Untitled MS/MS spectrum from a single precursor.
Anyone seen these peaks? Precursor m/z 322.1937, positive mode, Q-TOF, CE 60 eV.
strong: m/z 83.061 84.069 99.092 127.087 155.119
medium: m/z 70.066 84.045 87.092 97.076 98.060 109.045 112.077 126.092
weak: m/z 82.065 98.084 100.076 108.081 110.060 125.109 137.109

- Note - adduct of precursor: [M+H]+
- Uncharged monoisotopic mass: 321.1853
- m/z 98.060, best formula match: C5H8NO+
- Mass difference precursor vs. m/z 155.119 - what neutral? C9H10FNO
- What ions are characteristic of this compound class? 109.045 = fluorobenzyl
- what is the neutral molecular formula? C17H24FN3O2
- Proposed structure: CN(Cc1ccccc1F)C(=O)C1(N2CCNCC2)CCOC1
- What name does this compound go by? N-[(2-fluorophenyl)methyl]-N-methyl-3-(piperazin-1-yl)oxolane-3-carboxamide
